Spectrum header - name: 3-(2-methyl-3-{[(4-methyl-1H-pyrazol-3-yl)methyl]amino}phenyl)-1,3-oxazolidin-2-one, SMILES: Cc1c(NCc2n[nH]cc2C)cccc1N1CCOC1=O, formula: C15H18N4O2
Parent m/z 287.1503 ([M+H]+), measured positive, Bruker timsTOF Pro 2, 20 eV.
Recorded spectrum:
Abundant (> 30 %): 95.061 [C5H7N2+],193.098 [C10H13N2O2+],205.097 [C11H13N2O2+],287.151 [C15H19N4O2+] | Low abundance (≤ 5 %): 146.084 [C9H10N2+],200.119 [C12H14N3+]
